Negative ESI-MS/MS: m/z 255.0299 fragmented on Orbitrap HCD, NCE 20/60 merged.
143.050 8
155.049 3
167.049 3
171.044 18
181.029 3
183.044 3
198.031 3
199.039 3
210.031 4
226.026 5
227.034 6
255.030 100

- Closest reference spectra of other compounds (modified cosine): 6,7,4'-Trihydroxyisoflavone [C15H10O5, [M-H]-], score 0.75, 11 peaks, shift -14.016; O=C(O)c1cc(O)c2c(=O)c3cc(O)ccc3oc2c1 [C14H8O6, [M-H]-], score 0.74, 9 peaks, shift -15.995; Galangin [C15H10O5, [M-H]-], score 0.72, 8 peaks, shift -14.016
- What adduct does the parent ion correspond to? [M-H]-
- Which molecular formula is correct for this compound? C14H8O5
- Sum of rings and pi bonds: 11
- NP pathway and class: Polyketides; Polycyclic aromatic polyketides
- Compound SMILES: c12cc(O)c(O)c(O)c1C(=O)c1ccccc1C2=O
- Name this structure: Anthragallol
